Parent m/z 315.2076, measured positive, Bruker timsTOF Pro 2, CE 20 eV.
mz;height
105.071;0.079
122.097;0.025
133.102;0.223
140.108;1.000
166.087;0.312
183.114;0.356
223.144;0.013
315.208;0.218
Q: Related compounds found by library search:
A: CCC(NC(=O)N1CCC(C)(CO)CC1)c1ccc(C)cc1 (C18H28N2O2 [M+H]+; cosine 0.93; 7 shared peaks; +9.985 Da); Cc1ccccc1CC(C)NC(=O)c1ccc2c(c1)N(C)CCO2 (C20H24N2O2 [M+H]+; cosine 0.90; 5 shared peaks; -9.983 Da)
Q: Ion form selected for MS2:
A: [M+H]+
Q: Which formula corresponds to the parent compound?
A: C19H26N2O2
Q: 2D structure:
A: CCC(NC(=O)N1CC2C3CCC(O3)C2C1)c1ccc(C)cc1
